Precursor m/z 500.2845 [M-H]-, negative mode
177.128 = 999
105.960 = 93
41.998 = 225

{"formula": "C29H43NO4S", "fragments": "177.128 C12H17O-, 105.960 CNO3S-, 41.998 CNO-", "class": "Prenol lipids / Monoterpenoids", "name": "Avasimibe", "smiles": "CC(C)c1cc(C(C)C)c(CC(=O)NS(=O)(=O)Oc2c(C(C)C)cccc2C(C)C)c(C(C)C)c1", "instrument": "Orbitrap ID-X", "collision_energy": "45% (normalized)"}
